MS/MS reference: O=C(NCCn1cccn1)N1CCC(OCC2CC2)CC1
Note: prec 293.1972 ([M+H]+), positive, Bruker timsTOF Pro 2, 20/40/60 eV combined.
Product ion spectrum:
138.067|100 <C6H8N3O+>;156.139|60 <C9H18NO+>;
225.161|51 <C12H21N2O2+>;84.082|18 <C5H10N+>;
95.062|15 <C5H7N2+>;293.198|10 <C15H25N4O2+>;
171.114|9 <C8H15N2O2+>;99.056|8 <C4H7N2O+>
